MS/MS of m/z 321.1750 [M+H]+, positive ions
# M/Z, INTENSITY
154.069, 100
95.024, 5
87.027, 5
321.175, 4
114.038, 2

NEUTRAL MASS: 320.1671
FORMULA: C16H24N4OS
PRECURSOR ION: C16H25N4OS+
SMILES: c1(C)nc(C(C)(C)NC(=O)c2cnn(C(C)(C)C)c2)sc1C
INSTRUMENT: Bruker timsTOF Pro 2
COLLISION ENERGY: stepped 20/40/60 eV
CCS: 183.2
